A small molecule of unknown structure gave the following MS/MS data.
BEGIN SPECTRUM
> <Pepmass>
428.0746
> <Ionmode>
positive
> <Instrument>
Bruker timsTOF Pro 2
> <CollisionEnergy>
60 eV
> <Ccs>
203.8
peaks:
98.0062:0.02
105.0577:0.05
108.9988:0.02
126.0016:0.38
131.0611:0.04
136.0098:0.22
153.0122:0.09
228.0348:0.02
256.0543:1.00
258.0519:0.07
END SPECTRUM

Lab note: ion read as [M+H]+, so M = 428.0746 - 1.0073 = 427.0673 Da.
Elemental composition C20H17N3O4S2 (+3.0 ppm, RDBE 14), picked from 261 formulas within 10 ppm.
My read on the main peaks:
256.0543 C13H10N3OS+, loss of C7H8O3S
153.0122 C6H5N2OS+, loss of C14H13NO3S
136.0098 C6H4N2S+, loss of C14H14NO4S
105.0577 C7H7N+, loss of C13H11N2O4S2
Bond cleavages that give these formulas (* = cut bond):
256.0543 *N(C)c1ccc(Oc2ncnc3ccsc23)cc1
153.0122 *Oc1ncnc2ccsc12
136.0098 *c1ncnc2ccsc12
105.0577 *c1ccc(N(*)C)cc1
Confirmed: COc1ccc(S(=O)(=O)N(C)c2ccc(Oc3ncnc4ccsc34)cc2)cc1 (C20H17N3O4S2).
